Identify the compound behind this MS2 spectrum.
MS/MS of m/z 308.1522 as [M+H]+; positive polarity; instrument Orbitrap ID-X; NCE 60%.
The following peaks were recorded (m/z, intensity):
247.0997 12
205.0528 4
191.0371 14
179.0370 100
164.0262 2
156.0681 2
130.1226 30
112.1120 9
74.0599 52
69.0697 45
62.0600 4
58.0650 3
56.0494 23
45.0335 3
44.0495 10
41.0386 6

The [M+H]+ assignment implies a neutral mass of 308.1522 - 1.0073 = 307.1449 Da.
With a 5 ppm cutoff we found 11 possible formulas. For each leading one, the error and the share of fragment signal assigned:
C15H22N3O2P -0.1 ppm, 100%
C16H22ClN3O -0.7 ppm, 100%
C11H19F2N5O3 -2.2 ppm, 100%
Tie-break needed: C16H22ClN3O = C15H22N3O2P on fragment coverage. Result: C16H22ClN3O (-0.7 ppm, RDBE 7).
Assigned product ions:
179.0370 C9H8ClN2+, loss of C7H15NO
130.1226 C7H16NO+, loss of C9H7ClN2
74.0599 C3H8NO+, loss of C13H15ClN2
69.0697 C5H9+, loss of C11H14ClN3O
56.0494 C3H6N+, loss of C13H17ClN2O
Which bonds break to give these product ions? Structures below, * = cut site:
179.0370 *Nc1ccnc2cc(Cl)ccc12
130.1226 *C(C)CCCNCCO
74.0599 *CNCCO
69.0697 *CCCC(*)C
This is Cletoquine (C16H22ClN3O): CC(CCCNCCO)Nc1ccnc2cc(Cl)ccc12
